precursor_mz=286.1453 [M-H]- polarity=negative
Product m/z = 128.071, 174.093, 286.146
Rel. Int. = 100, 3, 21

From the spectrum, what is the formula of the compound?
C17H21NO3
Q: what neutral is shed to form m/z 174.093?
C6H8O2
Canonical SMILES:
C=CC(CC(=O)NC1CCCC1C(=O)O)c1ccccc1
Instrument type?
Bruker timsTOF Pro 2
CE:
stepped 20/40/60 eV
CCS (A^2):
173.2
